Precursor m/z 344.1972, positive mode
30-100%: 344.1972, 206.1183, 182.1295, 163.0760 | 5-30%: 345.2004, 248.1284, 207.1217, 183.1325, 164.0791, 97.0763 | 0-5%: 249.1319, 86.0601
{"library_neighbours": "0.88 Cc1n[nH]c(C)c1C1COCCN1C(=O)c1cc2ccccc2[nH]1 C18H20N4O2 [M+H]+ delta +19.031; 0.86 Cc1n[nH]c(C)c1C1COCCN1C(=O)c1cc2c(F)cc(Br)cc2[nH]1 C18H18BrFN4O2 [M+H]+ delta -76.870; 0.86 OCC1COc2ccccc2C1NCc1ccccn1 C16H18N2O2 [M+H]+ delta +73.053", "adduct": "[M+H]+", "formula": "C19H25N3O3", "fragments": "206.1183 C12H16NO2+, 182.1295 C9H16N3O+, 163.0760 C10H11O2+", "groups": "amide, phenol, benzene ring, morpholine, pyrazole", "smiles": "Cc1n[nH]c(C)c1C1COCCN1C(=O)c1ccc(C(C)C)cc1O", "instrument": "Bruker timsTOF Pro 2", "collision_energy": "20 eV", "ccs": "192.1"}
